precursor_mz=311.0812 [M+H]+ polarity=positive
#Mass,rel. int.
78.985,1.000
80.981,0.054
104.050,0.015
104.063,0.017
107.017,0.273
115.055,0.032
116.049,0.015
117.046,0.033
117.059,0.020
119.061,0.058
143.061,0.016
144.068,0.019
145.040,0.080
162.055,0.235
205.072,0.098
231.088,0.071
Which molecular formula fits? C12H14N4O4S
Connectivity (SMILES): COC(=O)c1ccc(-c2nnn(CCS(C)(=O)=O)n2)cc1
Instrument: Bruker timsTOF Pro 2
CE: 40 eV
CCS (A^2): 172.8
